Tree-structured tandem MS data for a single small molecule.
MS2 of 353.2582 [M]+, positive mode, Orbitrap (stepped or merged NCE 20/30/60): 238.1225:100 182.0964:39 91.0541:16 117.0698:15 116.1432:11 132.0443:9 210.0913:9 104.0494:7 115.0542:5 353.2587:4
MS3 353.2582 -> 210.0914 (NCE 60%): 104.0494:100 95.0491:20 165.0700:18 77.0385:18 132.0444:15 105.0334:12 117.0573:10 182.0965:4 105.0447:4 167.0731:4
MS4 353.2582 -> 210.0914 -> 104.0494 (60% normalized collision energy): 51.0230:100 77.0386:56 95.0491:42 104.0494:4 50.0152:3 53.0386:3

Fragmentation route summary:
C23H33N2O+ -(C9H21N)-> C14H12NO+ -(C7H6O)-> C7H6N+
formula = C23H33N2O+
class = Diphenylmethanes
smiles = C(C)(C)[N+](C)(CCC(C(N)=O)(c1ccccc1)c1ccccc1)C(C)C
name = isopropamide
